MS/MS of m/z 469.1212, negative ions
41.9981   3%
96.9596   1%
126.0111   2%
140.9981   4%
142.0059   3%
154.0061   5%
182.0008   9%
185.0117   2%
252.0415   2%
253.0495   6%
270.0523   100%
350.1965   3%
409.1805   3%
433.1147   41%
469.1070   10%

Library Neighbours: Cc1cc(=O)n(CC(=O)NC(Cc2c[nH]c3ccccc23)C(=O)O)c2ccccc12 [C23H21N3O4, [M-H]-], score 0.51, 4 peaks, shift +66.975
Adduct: [M+Cl]-
Formula: C21H24ClFN4O3
Fragments: 253.0495 C10H10ClN4O2-
Diagnostic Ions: 41.9981 = cyanate
Smiles: c1(F)ccc(CN2CCN(C(=O)COc3ccc(Cl)cc3NC(N)=O)C(C)C2)cc1
Instrument: Orbitrap ID-X
Collision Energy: merged NCE 20/30/60
